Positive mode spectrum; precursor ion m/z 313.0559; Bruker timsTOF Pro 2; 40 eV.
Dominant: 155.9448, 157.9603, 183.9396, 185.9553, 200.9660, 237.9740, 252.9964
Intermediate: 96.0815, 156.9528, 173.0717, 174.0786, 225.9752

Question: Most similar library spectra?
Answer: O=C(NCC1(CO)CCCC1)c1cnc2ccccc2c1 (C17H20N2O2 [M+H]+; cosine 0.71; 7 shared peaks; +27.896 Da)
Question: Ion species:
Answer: [M+H]+
Question: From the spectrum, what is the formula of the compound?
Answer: C13H17BrN2O2
Question: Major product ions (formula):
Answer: 252.9964 C10H10BrN2O+, 200.9660 C6H6BrN2O+, 183.9396 C6H3BrNO+
Question: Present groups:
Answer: amide, methoxy, pyridine, aryl bromide
Question: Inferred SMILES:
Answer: COC1(C(C)NC(=O)c2cncc(Br)c2)CCC1
